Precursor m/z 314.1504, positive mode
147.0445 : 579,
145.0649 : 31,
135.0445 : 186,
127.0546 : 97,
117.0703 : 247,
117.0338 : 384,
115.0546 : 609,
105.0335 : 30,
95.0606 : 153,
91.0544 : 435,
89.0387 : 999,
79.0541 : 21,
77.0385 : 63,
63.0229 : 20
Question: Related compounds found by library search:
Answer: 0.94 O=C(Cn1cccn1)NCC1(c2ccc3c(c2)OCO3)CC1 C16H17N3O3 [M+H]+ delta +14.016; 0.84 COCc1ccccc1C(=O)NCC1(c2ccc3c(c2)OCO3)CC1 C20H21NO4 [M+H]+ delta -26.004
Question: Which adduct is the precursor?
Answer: [M+H]+
Question: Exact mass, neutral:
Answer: 313.1426
Question: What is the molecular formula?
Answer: C17H19N3O3
Question: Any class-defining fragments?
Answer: 77.0385 = phenyl
Question: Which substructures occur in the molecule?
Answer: amide; benzene ring; pyrazole
Question: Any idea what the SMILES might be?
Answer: Cc1cnn(CC(=O)NCC2(c3ccc4c(c3)OCO4)CC2)c1
Question: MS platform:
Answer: Bruker timsTOF Pro 2
Question: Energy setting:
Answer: 60 eV
Question: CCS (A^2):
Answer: 174.2
